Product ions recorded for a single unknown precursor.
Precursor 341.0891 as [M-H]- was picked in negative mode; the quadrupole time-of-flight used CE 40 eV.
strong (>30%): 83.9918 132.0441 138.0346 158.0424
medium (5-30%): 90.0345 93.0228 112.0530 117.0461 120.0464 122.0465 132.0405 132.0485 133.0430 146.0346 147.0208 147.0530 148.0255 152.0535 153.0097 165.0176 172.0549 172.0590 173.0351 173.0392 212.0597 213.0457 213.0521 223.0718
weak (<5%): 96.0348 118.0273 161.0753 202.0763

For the [M-H]- case the neutral comes to 341.0891 + 1.0073 = 342.0964 Da.
Considering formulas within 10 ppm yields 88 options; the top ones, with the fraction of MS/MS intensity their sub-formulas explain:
C14H16F2N4O2S +0.5 ppm, 99%
C15H20FN2O2PS -1.0 ppm, 93%
C17H15FN4OS +3.8 ppm, 92%
C14H16F2N4O2S accounts for m/z 146.0346 as C7H4N3O-, something the runner-up C15H20FN2O2PS cannot do.
best_formula=C14H16F2N4O2S ppm_error=+0.5 rdbe=8
Breaking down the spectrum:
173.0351 C9H5N2O2-, loss of C5H10F2N2S
158.0424 C7H6F2NO-, loss of C7H9N3OS
147.0208 C7H3N2O2-, loss of C7H12F2N2S
146.0346 C7H4N3O-, loss of C7H11F2NOS
132.0441 C8H6NO-, loss of C6H9F2N3OS
90.0345 C6H4N-, loss of C8H11F2N3O2S
83.9918 C3H2NS-, loss of C11H13F2N3O2
Product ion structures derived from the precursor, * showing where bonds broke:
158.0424 *c1ccnc(OCC(F)F)c1
147.0208 *Oc1cc(CNC(*)=O)ccn1
146.0346 *NC(=O)NCc1ccnc(*)c1
90.0345 *Cc1ccnc(*)c1
The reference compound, CC(NC(=O)NCc1ccnc(OCC(F)F)c1)c1nccs1, has the formula C14H16F2N4O2S.
Alternative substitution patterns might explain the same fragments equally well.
